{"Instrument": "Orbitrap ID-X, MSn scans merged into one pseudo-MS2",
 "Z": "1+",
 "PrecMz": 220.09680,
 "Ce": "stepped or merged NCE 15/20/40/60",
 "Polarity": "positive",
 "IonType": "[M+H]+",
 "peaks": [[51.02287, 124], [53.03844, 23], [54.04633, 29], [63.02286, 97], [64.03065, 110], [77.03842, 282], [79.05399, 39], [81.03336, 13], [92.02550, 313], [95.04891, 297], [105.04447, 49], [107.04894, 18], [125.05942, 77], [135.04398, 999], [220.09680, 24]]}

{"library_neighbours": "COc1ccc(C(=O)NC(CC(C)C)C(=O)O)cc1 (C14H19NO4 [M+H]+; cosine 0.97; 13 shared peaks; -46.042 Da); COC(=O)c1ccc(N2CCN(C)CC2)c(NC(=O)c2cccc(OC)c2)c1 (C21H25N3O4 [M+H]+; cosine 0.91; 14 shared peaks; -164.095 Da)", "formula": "C12H13NO3", "diagnostic_ions": "135.04398 = methylenedioxybenzyl or methoxybenzoyl, 77.03842 = phenyl", "smiles": "c1(C(=O)N2CCCC2=O)ccc(OC)cc1", "name": "aniracetam"}
